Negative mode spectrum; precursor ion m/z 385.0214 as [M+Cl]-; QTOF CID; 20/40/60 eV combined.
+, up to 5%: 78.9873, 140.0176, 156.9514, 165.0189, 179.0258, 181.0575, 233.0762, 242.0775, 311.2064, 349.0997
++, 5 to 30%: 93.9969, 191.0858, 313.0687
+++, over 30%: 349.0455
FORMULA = C13H19ClN2O3S2
SMILES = N(C1CCCC1CNC(=O)Cc1ccc(Cl)s1)S(C)(=O)=O
